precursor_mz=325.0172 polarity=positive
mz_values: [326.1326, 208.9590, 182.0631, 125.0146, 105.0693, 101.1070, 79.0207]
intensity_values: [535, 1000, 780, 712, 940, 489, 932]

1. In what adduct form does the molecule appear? [M+H]+
2. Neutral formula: C13H13BrN2O3
3. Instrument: Orbitrap ID-X
4. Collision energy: NCE 45
